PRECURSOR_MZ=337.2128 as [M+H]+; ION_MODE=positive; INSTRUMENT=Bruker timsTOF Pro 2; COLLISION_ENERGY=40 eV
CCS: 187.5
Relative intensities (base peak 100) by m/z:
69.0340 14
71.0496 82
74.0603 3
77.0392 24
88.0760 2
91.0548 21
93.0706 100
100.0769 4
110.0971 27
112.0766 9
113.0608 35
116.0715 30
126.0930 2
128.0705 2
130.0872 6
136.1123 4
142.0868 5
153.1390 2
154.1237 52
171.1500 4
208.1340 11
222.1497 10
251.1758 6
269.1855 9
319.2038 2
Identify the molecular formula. C18H28N2O4. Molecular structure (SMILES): O=C(NC1CCC2(CC1)CN(C(=O)C1CC1)CCO2)C1CCCO1.
